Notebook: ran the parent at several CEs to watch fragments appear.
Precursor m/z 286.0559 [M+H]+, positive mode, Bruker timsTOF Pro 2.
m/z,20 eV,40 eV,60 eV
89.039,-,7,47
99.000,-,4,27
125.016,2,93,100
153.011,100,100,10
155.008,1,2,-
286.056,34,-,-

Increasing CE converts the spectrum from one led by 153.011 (C8H6ClO+) to one led by 125.016 (C7H6Cl+).
Fragments: 153.011 C8H6ClO+, 125.016 C7H6Cl+
Formula: C12H10ClF2N3O
Smiles: Cc1ccc(C(=O)Nc2cnn(C(F)F)c2)cc1Cl
Name: 3-chloro-N-[1-(difluoromethyl)-1H-pyrazol-4-yl]-4-methylbenzamide
